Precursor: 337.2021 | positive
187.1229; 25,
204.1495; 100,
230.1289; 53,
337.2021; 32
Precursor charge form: [M+H]+
Which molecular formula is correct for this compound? C20H24N4O
Key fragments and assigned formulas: 230.1289 C13H16N3O+; 204.1495 C12H18N3+; 187.1229 C12H15N2+
Detected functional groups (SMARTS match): urea; benzene ring; imidazole
Give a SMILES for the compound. CCC(C)C(NC(=O)NCc1ccccc1)c1nc2ccccc2[nH]1
MS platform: Orbitrap ID-X
CE: NCE 15%
